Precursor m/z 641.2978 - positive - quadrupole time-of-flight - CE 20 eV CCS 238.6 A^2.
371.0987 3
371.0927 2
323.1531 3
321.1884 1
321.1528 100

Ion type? [2M+H]+
Which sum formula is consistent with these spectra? C16H18F2N4O
